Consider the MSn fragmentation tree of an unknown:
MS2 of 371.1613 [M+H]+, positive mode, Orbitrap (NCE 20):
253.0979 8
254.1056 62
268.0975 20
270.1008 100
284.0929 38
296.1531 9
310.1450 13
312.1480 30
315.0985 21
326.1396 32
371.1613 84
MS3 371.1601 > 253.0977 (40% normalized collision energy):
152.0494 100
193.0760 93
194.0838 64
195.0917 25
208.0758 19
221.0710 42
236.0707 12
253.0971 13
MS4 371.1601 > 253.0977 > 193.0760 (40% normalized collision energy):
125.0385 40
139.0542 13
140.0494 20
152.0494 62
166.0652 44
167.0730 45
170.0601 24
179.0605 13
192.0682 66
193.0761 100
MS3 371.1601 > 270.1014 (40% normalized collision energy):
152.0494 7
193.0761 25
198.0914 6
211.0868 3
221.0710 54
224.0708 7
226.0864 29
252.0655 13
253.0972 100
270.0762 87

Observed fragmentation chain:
C20H23N2O5+ -(C5H10O3)-> C15H13N2O2+ -(C2H4O2)-> C13H9N2+
C20H23N2O5+ -(C5H9O2)-> C15H14N2O3+
{"formula": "C20H22N2O5", "smiles": "COC(=O)c1c(C)nc(C)c(C(=O)OCC(C)C)c1-c1ccccc1N=O", "name": "Dehydronitrosonisoldipine"}
